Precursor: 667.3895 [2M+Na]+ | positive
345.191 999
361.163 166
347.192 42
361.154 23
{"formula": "C16H26N4O3", "instrument": "Bruker timsTOF Pro 2", "collision_energy": "40 eV", "ccs": "242.7"}
